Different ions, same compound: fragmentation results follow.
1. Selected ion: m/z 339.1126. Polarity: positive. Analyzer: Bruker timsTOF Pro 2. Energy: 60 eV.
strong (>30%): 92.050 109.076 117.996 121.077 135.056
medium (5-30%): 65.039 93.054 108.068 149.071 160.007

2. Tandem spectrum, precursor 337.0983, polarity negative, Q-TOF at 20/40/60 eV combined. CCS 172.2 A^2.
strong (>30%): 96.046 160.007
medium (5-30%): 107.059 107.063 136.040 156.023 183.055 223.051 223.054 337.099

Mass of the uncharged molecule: 338.1053 from 339.1126 as [M+H]+, 338.1056 from 337.0983 as [M-H]-.
- Provide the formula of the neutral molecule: C14H18N4O4S
- MS2 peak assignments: from the [M+H]+ precursor, 135.056 C7H7N2O+, 121.077 C7H9N2+, 117.996 C3H4NO2S+, 109.076 C6H9N2+, 92.050 C6H6N+
- Can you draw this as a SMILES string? c1cc(C)nc(NC(=O)CN(C)S(=O)(=O)c2c(C)noc2C)c1
